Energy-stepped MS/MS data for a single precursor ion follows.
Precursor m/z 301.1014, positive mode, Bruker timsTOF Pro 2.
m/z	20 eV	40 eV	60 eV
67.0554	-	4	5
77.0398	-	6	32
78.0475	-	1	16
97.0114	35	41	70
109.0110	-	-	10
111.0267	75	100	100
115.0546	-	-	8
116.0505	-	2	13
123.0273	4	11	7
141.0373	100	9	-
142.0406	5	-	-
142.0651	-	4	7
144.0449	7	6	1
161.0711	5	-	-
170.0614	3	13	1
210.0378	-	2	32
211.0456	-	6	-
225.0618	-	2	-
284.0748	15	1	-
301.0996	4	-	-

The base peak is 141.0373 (C7H9OS+) when the collision energy is low and 111.0267 (C6H7S+) when it is high.
ADDUCT: [M+H]+
FORMULA: C16H16N2O2S
SMILES: O=C(NC(CCO)c1cccs1)c1cccc2cc[nH]c12
NAME: N-[3-hydroxy-1-(thiophen-2-yl)propyl]-1H-indole-7-carboxamide
